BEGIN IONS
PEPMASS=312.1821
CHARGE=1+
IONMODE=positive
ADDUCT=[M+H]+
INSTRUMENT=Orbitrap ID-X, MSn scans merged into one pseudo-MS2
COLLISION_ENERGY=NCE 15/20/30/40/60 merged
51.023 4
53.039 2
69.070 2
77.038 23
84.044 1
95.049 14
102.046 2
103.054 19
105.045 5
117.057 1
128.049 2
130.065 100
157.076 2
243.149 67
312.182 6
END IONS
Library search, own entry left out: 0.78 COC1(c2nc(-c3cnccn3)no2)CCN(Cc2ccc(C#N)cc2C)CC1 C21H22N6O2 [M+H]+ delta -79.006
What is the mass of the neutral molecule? 311.1746
Which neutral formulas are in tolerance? C17H21N5O (+0.7 ppm), C14H30FNOS2 (-1.5 ppm), C9H25N7O3S (+2.8 ppm), C15H26N3O2P (-4.6 ppm); 10 CHNOPSFCl formulas within 5 ppm
Molecular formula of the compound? C17H21N5O
Can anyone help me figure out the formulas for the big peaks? 243.149 C15H19N2O+, 130.065 C9H8N+, 105.045 C6H5N2+, 95.049 C6H7O+, 77.038 C6H5+, 51.023 C4H3+
Connectivity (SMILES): CC(C)C(Cn1ccnn1)NC(=O)Cn1ccc2ccccc21
